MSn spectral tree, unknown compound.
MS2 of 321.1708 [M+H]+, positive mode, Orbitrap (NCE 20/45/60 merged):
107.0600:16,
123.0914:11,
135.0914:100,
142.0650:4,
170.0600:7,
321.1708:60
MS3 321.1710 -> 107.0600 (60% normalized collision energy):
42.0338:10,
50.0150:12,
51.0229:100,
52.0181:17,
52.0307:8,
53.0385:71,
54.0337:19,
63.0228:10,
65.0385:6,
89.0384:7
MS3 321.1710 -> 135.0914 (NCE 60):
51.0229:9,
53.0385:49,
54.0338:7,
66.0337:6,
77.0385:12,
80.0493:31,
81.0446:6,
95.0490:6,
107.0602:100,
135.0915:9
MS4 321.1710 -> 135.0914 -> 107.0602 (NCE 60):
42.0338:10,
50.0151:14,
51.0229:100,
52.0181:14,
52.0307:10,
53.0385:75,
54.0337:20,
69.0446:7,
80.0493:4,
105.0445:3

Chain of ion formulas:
C19H21N4O+ -(C13H14N2O)-> C6H7N2+
C19H21N4O+ -(C11H10N2O)-> C8H11N2+ -(C2H4)-> C6H7N2+
MolecularFormula:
C19H20N4O
Give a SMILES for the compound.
c1(-n2cccc2)ccc(C(=O)NCc2cnn3c2CCCC3)cc1
